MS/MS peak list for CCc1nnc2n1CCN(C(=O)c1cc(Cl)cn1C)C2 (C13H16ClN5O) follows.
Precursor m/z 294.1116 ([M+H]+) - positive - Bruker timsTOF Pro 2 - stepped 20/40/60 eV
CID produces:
big peaks (30-100%) | 142.0061 [C6H5ClNO+]	294.1125 [C13H17ClN5O+]
mid-size peaks (5-30%) | 78.0340 [C5H4N+]	86.9998	114.0111 [C5H5ClN+]	151.0984 [C7H11N4+]	179.0933 [C8H11N4O+]
CCS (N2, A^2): 170.2
